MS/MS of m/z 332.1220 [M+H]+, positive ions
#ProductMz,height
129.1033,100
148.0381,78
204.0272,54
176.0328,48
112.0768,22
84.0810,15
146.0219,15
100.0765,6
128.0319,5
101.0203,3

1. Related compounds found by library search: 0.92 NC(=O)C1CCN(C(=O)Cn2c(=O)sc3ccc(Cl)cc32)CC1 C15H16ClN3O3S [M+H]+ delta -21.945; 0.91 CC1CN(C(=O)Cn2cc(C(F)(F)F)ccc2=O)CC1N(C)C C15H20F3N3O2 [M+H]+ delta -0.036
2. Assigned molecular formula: C14H16F3N3O3
3. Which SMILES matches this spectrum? NC(=O)C1CCCN(C(=O)Cn2cc(C(F)(F)F)ccc2=O)C1
4. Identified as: 1-{2-[2-oxo-5-(trifluoromethyl)-1,2-dihydropyridin-1-yl]acetyl}piperidine-3-carboxamide
5. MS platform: Bruker timsTOF Pro 2
6. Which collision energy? stepped 20/40/60 eV
7. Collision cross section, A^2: 165.4
